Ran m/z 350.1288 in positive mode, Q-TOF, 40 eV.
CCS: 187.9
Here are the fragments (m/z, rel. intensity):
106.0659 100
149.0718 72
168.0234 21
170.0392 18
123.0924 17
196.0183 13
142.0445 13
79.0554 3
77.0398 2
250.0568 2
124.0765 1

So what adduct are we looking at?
[M+H]+
neutral_monoisotopic_mass:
349.1209
Which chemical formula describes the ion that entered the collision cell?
C15H20N5O3S+
Peak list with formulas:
170.0392 C6H8N3OS+, 168.0234 C6H6N3OS+, 149.0718 C8H9N2O+, 142.0445 C5H8N3S+, 123.0924 C7H11N2+, 106.0659 C7H8N+
Fragment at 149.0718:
C8H9N2O+
Anyone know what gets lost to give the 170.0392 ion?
C9H12N2O2
Deduce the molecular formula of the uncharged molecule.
C15H19N5O3S
Index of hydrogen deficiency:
9
Notes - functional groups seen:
ester; methoxy; urea; pyridine
Proposed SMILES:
COC(=O)CCCc1nnc(NC(=O)NCc2ncccc2C)s1
